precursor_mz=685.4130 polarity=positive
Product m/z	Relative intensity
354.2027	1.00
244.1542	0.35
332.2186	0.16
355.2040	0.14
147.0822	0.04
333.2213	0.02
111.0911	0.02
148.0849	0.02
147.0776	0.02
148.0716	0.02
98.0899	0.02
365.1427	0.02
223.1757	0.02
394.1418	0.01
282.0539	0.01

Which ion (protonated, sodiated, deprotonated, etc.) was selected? [2M+Na]+
Elemental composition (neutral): C16H25N7O
Give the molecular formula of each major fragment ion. 244.1542 C11H19N5Na+
Assigned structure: n1(C)c(CC)nnc1CN1CCN(C)C(c2nc(C3CC3)no2)C1
Which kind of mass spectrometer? Bruker timsTOF Pro 2
Collision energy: 20/40/60 eV combined
CCS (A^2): 245.9
